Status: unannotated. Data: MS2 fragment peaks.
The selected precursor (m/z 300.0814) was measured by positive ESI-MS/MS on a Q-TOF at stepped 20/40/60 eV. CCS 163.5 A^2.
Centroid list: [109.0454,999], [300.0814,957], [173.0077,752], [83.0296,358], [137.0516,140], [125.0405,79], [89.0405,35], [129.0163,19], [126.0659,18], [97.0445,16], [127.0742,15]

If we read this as [M+H]+, the neutral should be 300.0814 - 1.0073 = 299.0741 Da.
Formula: C12H14FN3O3S, +0.4 ppm, RDBE 7 (one of 49 candidates at 10 ppm).
Fragment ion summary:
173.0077 C7H6FO2S+, loss of C5H9N3O
109.0454 C7H6F+, loss of C5H9N3O3S; fluorobenzyl
For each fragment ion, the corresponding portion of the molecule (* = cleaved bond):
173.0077 *S(=O)(=O)c1c(C)cccc1F
109.0454 *c1c(C)cccc1F
Structure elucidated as Cc1cccc(F)c1S(=O)(=O)Nc1nnc(C(C)C)o1; its formula is C12H14FN3O3S.
